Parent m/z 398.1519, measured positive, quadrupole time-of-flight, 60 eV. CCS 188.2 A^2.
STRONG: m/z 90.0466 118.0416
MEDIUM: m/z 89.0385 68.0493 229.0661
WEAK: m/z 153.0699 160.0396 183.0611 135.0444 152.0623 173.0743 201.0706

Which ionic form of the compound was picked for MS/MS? [M+H]+
Write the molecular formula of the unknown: C21H20FN3O4
Substructure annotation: amide, alcohol, benzene ring, pyrrolidine, aryl fluoride
Report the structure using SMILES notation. Cc1nnc(C2CC(O)CN2C(=O)c2cccc(COc3cccc(F)c3)c2)o1
